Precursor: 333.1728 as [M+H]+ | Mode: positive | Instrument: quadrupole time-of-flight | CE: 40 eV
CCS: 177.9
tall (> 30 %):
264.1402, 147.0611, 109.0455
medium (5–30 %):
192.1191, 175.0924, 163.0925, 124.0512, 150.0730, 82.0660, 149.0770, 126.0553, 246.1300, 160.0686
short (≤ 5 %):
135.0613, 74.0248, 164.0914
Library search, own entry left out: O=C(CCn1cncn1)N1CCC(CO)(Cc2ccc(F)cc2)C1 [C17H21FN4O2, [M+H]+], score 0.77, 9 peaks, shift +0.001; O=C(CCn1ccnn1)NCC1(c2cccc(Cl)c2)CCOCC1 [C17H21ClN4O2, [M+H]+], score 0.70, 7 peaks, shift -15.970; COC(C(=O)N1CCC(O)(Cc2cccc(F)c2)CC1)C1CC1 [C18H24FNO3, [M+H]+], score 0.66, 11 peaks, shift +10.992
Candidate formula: C17H21FN4O2
Determine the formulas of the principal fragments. 264.1402 C15H19FNO2+, 147.0611 C10H8F+, 109.0455 C7H6F+
Output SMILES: c1ncn(CCC(=O)N2CCC(O)(Cc3cccc(F)c3)CC2)n1
